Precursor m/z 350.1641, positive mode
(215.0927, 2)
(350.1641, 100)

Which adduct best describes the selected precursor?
[M+H]+
Possible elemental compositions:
C13H27ClF3N3S (+0.6 ppm), C16H23N5O2S (-1.2 ppm), C16H20F5N3 (-2.6 ppm), C24H19N3 (-3.1 ppm); 25 CHNOPSFCl formulas within 5 ppm
What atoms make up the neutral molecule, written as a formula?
C16H23N5O2S
Can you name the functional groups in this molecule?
sulfonamide; pyrrolidine; pyrazole; pyrimidine
Predicted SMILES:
Cc1cc(N2CCC(N(C)S(=O)(=O)C3CC3)C2)n2nc(C)cc2n1
Instrument:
Orbitrap ID-X
Energy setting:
NCE 20
